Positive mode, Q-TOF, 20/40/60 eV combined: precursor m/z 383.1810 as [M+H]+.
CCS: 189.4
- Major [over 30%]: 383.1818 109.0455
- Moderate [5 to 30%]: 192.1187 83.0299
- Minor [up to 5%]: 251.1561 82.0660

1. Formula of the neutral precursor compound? C19H27FN2O3S
2. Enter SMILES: O=C(CS(=O)(=O)C1CCCC1)NC1CCN(Cc2ccc(F)cc2)CC1
